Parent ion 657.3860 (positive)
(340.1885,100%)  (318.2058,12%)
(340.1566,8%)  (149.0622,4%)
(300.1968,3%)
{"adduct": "[2M+Na]+", "neutral_mass": "317.1991", "formula": "C19H27NO3", "smiles": "c1ccc(C(=O)N2CCCC2C2CCCCC2O)c(COC)c1", "instrument": "Bruker timsTOF Pro 2", "collision_energy": "20/40/60 eV combined", "ccs": "252.0"}
